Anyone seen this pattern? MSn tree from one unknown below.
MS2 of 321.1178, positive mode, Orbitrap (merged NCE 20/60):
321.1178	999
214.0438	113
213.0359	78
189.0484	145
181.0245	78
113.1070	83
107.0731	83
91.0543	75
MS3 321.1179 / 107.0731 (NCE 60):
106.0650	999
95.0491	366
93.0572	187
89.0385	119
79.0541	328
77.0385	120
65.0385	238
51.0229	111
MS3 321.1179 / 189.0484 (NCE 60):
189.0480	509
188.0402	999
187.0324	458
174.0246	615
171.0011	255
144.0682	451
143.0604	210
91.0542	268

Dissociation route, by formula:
C18H17N4S+, minus C11H8N3S gives C7H9N+
- Precursor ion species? [M+H]+
- Identify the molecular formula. C18H16N4S
- Tentative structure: Cc1cccc(Nc2ncnc3c2sc2c(C)cc(C)nc23)c1
